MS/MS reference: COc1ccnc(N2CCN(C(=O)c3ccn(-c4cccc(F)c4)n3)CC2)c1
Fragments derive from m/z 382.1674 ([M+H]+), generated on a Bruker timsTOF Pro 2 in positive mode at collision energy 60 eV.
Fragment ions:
High (over 30%): 134.040	189.046 | Mid (5 to 30%): 107.030	108.042	141.045	151.087	160.043	188.062 | Low (up to 5%): 95.030	114.034
